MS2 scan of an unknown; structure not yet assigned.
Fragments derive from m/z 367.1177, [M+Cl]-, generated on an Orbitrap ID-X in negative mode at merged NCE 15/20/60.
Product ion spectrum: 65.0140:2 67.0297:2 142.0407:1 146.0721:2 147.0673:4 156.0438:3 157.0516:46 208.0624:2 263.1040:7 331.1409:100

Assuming [M+Cl]-, what neutral mass results? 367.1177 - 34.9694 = 332.1483 Da.
Only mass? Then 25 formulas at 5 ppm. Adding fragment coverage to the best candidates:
C12H25FO9 +0.1 ppm, 89%
C14H22F2N4OS +0.2 ppm, 69%
C16H20N4O4 -0.5 ppm, 99%
C17H16N8 -4.5 ppm, 100%
Best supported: C17H16N8, mass error -4.5 ppm, RDBE 14.
The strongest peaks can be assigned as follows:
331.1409 C17H15N8-, loss of hydrogen chloride (ClH)
157.0516 C8H5N4-, loss of C9H11ClN4
156.0438 C8H4N4-, loss of C9H12ClN4
Pretty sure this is 2-N-(1H-benzimidazol-5-yl)-4-N-(3-cyclopropyl-1H-pyrazol-5-yl)pyrimidine-2,4-diamine, C17H16N8, SMILES c1cc(Nc2cc(C3CC3)[nH]n2)nc(Nc2ccc3nc[nH]c3c2)n1.
Which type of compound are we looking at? Organoheterocyclic compounds / Benzimidazoles
